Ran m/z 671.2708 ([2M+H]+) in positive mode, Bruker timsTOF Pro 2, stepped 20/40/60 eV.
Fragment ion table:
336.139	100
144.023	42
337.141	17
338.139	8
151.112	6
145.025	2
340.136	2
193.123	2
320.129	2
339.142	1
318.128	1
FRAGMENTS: 151.112 C10H15O+; 144.023 C4H6N3OS+
FORMULA: C16H21N3O3S
SMILES: NC(=O)c1cnc(NC(=O)CC23CC4CC(CC(O)(C4)C2)C3)s1
NAME: 2-[2-(3-hydroxyadamantan-1-yl)acetamido]-1,3-thiazole-5-carboxamide
